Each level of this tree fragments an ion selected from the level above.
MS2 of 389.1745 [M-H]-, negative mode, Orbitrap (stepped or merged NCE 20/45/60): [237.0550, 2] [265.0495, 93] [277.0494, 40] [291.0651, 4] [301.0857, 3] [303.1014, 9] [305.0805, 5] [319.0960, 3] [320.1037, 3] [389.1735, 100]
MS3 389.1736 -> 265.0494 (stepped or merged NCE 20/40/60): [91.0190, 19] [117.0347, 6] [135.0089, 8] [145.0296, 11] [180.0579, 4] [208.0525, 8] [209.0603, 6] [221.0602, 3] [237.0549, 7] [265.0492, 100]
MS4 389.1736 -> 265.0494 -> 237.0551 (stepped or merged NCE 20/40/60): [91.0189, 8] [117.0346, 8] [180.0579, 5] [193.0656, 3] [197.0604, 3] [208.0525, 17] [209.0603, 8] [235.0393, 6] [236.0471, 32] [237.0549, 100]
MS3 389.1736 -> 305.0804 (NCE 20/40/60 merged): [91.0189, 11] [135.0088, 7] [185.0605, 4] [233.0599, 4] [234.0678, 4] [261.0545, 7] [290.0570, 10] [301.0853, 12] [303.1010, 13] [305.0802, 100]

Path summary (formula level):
C25H25O4- -(C9H16)-> C16H9O4- -(CO)-> C15H9O3-
C25H25O4- -(C6H12)-> C19H13O4-
Q: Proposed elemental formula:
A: C25H26O4
Q: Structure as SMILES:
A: C(C)(=CCc1cc(-c2coc3cc(O)ccc3c2=O)ccc1O)CCC=C(C)C
Q: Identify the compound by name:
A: Corylifol A
